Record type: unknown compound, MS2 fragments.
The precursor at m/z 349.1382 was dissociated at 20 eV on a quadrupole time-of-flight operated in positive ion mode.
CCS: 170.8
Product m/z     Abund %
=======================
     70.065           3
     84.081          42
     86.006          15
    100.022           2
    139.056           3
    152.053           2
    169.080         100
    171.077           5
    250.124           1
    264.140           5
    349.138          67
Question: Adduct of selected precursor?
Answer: [M+H]+
Question: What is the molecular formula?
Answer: C18H21FN2O2S
Question: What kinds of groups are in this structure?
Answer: amide, methoxy, benzene ring, piperidine, thiazole, aryl fluoride
Question: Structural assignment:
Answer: COc1ccc(CCC(=O)N2CCCCC2c2nccs2)cc1F
